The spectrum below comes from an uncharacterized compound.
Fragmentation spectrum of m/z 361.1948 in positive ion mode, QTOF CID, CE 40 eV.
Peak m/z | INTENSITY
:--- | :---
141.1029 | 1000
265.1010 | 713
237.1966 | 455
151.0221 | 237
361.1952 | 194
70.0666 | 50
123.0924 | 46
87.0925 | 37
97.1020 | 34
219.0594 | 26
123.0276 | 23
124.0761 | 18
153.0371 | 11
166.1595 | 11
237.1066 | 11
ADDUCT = [M+H]+
NEUTRAL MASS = 360.1871
PRECURSOR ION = C20H29N2O2S+
FRAGMENTS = 265.1010 C13H17N2O2S+, 237.1966 C14H25N2O+, 151.0221 C8H7OS+, 141.1029 C7H13N2O+, 70.0666 C4H8N+
DIAGNOSTIC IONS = 70.0666 = pyrrolinium (proline/pyrrolidine immonium)
FORMULA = C20H28N2O2S
RDBE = 8
GROUPS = amide, tertiary amine, thioether, benzene ring, pyrrolidine
SMILES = N1(C2CCCCCC2)CCC(NC(=O)C2CSc3ccccc3O2)C1
